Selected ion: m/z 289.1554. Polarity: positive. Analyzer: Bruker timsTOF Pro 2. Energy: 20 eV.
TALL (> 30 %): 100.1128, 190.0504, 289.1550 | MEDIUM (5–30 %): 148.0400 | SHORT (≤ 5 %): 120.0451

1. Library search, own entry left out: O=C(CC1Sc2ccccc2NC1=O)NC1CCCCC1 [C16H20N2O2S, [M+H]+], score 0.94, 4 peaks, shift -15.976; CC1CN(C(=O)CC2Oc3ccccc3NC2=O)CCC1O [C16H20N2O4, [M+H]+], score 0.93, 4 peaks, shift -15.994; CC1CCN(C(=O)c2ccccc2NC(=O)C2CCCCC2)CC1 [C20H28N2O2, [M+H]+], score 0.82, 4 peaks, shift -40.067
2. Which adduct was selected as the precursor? [M+H]+
3. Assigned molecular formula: C16H20N2O3
4. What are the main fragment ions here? 190.0504 C10H8NO3+; 148.0400 C8H6NO2+; 120.0451 C7H6NO+; 100.1128 C6H14N+
5. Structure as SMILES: C1CCCN(C(=O)CC2Oc3ccccc3NC2=O)CC1
